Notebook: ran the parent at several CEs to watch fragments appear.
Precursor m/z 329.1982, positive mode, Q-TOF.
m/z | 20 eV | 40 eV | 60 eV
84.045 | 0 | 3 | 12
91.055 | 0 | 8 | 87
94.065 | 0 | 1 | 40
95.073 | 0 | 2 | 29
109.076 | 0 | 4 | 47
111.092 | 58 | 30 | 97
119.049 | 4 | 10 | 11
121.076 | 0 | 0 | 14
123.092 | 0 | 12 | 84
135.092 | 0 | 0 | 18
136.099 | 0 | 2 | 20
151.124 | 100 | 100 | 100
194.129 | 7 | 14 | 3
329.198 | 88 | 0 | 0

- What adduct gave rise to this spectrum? [M+H]+
- Based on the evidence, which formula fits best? C18H24N4O2
- Suggested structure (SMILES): O1CC(NC(=O)NC(CC)c2c(C)nn(C)c2C)c2ccccc21
